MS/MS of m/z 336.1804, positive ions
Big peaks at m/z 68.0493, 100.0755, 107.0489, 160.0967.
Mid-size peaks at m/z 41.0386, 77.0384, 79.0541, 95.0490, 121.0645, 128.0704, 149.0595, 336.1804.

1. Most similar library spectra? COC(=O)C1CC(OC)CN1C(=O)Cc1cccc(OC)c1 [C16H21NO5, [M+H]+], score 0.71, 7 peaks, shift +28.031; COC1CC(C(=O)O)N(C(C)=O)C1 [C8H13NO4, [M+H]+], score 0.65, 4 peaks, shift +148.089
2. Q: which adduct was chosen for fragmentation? [M+H]+
3. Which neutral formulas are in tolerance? C16H27F2NO2S (+0.2 ppm), C18H25NO5 (-0.4 ppm), C12H26N5O4P (+2.6 ppm); 14 CHNOPSFCl formulas within 5 ppm
4. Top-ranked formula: C18H25NO5
5. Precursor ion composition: C18H26NO5+
6. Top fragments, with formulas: 160.0967 C7H14NO3+; 149.0595 C9H9O2+; 107.0489 C7H7O+; 100.0755 C5H10NO+; 68.0493 C4H6N+
7. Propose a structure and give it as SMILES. CCOc1ccccc1CCC(=O)N1CC(OC)CC1C(=O)OC
8. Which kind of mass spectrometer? Orbitrap ID-X, MSn scans merged into one pseudo-MS2
9. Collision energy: NCE 20/30/40/60 merged
